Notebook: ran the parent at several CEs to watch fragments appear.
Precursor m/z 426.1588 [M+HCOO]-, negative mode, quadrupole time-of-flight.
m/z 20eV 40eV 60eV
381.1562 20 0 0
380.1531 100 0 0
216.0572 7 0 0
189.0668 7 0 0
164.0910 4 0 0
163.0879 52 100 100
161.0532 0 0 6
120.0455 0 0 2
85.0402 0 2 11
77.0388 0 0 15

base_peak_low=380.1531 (C20H19FN5O2-); base_peak_high=163.0879 (C9H11N2O-)
{"fragments": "380.1531 C20H19FN5O2-; 163.0879 C9H11N2O-; 85.0402 C3H5N2O-; 77.0388 C6H5-", "formula": "C20H20FN5O2", "smiles": "O=C(NCCNC(=O)c1ccccc1)NCc1ccc(-n2ccnc2)c(F)c1"}
